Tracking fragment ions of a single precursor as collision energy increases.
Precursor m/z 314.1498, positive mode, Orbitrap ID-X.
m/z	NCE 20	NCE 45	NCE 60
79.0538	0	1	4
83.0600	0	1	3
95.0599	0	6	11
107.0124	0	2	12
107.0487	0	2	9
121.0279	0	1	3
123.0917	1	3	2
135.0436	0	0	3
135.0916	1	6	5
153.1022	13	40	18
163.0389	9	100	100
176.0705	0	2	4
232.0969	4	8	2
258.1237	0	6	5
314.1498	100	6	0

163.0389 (C9H7O3+) becomes the base peak at high energy, while 314.1498 (C17H20N3O3+) holds that role at low energy.
{"adduct": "[M+H]+", "fragments": "163.0389 C9H7O3+; 107.0124 C6H3O2+; 95.0599 C5H7N2+", "formula": "C17H19N3O3", "smiles": "Cc1cnn(CC2CN(C(=O)c3cccc4c3OCCO4)C2)c1"}
